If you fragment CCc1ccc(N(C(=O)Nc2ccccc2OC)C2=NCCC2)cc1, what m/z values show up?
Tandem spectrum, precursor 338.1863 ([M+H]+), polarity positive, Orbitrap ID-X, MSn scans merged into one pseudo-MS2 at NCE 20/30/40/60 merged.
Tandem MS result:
strong (>30%): 189.1385 [C12H17N2+]
medium (5-30%): 338.1860 [C20H24N3O2+] 174.1151 [C11H14N2+] 173.1073 [C11H13N2+] 172.1120 [C12H14N+] 143.0728 [C10H9N+] 106.0650 [C7H8N+] 79.0541 [C6H7+]
